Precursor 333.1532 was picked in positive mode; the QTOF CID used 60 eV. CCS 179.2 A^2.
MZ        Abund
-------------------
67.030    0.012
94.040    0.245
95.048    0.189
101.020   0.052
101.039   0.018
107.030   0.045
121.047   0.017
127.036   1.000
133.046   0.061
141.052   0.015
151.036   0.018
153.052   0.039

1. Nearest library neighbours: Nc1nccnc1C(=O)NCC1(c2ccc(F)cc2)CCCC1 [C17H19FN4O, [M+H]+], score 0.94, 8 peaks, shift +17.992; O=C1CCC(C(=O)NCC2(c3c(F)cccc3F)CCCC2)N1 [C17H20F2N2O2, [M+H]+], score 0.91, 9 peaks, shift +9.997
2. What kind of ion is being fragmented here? [M+H]+
3. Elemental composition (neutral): C17H18F2N4O
4. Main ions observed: 127.036 C7H5F2+; 107.030 C7H4F+; 94.040 C4H4N3+
5. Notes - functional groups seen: amide, benzene ring, aryl fluoride
6. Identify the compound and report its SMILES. Nc1nccnc1C(=O)NCC1(c2c(F)cccc2F)CCCC1
7. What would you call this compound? 3-amino-N-{[1-(2,6-difluorophenyl)cyclopentyl]methyl}pyrazine-2-carboxamide
